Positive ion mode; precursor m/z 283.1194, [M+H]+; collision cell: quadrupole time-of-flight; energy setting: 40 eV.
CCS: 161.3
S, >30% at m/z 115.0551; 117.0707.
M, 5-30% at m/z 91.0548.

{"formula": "C15H14N4O2", "fragments": "117.0707 C9H9+, 115.0551 C9H7+, 91.0548 C7H7+", "smiles": "Cc1nc(Cc2noc(C3(c4ccccc4)CC3)n2)no1"}
